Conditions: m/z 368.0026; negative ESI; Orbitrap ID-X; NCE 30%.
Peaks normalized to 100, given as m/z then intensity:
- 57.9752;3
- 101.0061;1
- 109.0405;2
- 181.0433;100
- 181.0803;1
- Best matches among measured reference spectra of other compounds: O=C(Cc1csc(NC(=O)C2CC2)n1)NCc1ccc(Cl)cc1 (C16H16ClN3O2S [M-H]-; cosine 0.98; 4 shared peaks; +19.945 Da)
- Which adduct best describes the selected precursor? [M-H]-
- Formulas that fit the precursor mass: C12H9FN5O4PS (+0.5 ppm), C21H5ClFN3O (-1.7 ppm), C15H13Cl2N3O2S (-1.8 ppm), C9H13ClF4N3O2PS (+2.2 ppm); 81 CHNOPSFCl formulas within 5 ppm
- Best-fit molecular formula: C15H13Cl2N3O2S
- What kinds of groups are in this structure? amide; benzene ring; thiazole; aryl chloride
- Which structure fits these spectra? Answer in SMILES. O=C(Cc1csc(NC(=O)C2CC2)n1)Nc1ccc(Cl)c(Cl)c1
